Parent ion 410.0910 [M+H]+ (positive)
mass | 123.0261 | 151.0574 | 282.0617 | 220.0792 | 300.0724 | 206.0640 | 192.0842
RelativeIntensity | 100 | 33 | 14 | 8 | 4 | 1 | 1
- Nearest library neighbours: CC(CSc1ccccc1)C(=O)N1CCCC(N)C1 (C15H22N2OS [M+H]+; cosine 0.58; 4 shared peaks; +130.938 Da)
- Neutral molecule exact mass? 409.0840
- Write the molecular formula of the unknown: C19H23NO3S3
- Peak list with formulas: 282.0617 C13H16NO2S2+; 151.0574 C9H11S+; 123.0261 C7H7S+
- Rings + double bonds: 9
- Groups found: amide; sulfone; thiophene
- Translate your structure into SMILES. O=C(N1CCC(c2cccs2)S(=O)(=O)CC1)C1(c2cccs2)CCCC1
- Which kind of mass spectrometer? Orbitrap ID-X
- CE: NCE 20
